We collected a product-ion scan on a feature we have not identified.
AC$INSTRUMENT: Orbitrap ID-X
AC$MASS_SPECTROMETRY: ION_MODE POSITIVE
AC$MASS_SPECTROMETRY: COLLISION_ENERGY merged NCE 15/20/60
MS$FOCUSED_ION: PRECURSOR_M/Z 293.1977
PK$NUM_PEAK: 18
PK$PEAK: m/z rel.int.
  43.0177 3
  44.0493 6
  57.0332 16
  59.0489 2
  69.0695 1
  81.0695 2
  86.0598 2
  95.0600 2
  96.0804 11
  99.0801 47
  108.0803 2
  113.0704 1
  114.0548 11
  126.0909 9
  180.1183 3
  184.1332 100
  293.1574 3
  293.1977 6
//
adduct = [M+H]+
formula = C15H24N4O2
smiles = CC(Cn1cc(C2CC2)nn1)NC(=O)C1(C)CCCOC1
